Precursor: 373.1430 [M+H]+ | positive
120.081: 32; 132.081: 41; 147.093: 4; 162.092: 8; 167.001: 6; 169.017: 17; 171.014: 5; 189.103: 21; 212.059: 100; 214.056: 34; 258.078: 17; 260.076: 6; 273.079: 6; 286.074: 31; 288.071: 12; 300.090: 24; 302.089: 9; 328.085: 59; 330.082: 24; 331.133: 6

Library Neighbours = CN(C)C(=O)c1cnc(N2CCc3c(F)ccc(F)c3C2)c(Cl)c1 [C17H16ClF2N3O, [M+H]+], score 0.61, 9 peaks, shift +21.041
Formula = C19H21ClN4O2
Fragments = 328.085 C17H15ClN3O2+; 212.059 C9H11ClN3O+; 132.081 C9H10N+
Smiles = CC(=O)Nc1ccc2c(c1)CN(c1ncc(C(=O)N(C)C)cc1Cl)CC2
Name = 5-chloro-6-(7-acetamido-1,2,3,4-tetrahydroisoquinolin-2-yl)-N,N-dimethylpyridine-3-carboxamide
Instrument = Bruker timsTOF Pro 2
Collision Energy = 40 eV
Ccs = 181.3
